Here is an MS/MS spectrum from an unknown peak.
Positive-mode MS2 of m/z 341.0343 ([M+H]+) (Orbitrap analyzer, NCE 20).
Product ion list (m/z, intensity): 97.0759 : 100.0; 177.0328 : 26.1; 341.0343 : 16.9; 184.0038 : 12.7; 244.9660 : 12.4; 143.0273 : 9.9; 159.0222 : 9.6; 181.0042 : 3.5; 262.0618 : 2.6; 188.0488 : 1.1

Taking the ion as [M+H]+, the neutral mass is 341.0343 - 1.0073 = 340.0270 Da.
Against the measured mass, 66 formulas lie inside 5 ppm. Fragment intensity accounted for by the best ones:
C10H11F2N2O7P -0.5 ppm, 100%
C10H11F3N4O2S2 -1.6 ppm, 100%
C7H9F5N4O4S +1.6 ppm, 100%
C9H14Cl2N6O2S -1.7 ppm, 100%
Both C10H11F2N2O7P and C10H11F3N4O2S2 rationalize the MS/MS pattern to the same extent, and the correct formula is C10H11F3N4O2S2 (-1.6 ppm, RDBE 6).
My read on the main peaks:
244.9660 C5H4F3N2O2S2+, loss of C5H8N2
181.0042 C5H4F3N2S+, loss of C5H8N2O2S
159.0222 C5H7N2O2S+, loss of C5H5F3N2S
143.0273 C5H7N2OS+, loss of C5H5F3N2OS
97.0759 C5H9N2+, loss of C5H3F3N2O2S2
Substructure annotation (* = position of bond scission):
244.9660 *S(=O)(=O)NCc1nc(C(F)(F)F)cs1
181.0042 *NCc1nc(C(F)(F)F)cs1
159.0222 *S(=O)(=O)c1c(C)cnn1C
97.0759 *c1c(C)cnn1C
The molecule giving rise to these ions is Cc1cnn(C)c1S(=O)(=O)NCc1nc(C(F)(F)F)cs1 (C10H11F3N4O2S2).
